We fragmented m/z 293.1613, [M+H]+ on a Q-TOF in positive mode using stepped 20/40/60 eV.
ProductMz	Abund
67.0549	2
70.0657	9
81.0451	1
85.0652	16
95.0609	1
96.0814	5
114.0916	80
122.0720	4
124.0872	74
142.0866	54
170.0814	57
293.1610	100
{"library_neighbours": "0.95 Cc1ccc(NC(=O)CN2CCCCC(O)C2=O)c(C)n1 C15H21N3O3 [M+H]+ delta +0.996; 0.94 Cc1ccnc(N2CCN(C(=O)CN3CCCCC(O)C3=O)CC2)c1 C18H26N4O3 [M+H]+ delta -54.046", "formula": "C14H20N4O3", "precursor_ion": "C14H21N4O3+", "smiles": "O=C(CN1CCCCC(O)C1=O)N1CCn2ccnc2C1"}
